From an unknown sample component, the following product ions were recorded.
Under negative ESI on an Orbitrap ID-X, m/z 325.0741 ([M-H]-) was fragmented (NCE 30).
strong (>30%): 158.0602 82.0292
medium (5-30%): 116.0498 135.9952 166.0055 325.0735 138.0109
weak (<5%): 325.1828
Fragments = 166.0055 C8H5ClNO-; 158.0602 C10H8NO-; 138.0109 C7H5ClN-; 116.0498 C8H6N-; 82.0292 C4H4NO-
Formula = C18H15ClN2O2
Groups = amide; benzene ring; aryl chloride
Smiles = Cc1onc(-c2ccccc2)c1C(=O)NCc1ccc(Cl)cc1
